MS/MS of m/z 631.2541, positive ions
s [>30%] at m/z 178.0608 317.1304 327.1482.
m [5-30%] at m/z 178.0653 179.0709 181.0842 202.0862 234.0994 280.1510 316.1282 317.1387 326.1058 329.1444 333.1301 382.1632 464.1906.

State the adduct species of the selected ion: [2M+H]+. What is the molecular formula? C16H17N3O4. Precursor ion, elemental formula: C32H35N6O8+. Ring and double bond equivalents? 10. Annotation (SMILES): CCOc1ccc(OC(C)c2nnc(-c3ocnc3C)o2)cc1. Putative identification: 2-[1-(4-ethoxyphenoxy)ethyl]-5-(4-methyl-1,3-oxazol-5-yl)-1,3,4-oxadiazole. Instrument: Bruker timsTOF Pro 2. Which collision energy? 40 eV. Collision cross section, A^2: 240.8.
